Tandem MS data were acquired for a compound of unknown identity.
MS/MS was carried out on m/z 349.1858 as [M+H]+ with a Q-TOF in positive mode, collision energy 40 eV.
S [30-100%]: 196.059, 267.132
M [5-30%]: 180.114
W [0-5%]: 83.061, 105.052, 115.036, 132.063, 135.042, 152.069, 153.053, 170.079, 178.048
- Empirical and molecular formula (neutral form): C15H23F3N4O2
- What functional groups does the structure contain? alcohol, urea, piperidine, imidazole, trifluoromethyl
- Report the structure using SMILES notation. Cc1nccn1CC(C)CNC(=O)N1CCC(O)(C(F)(F)F)CC1
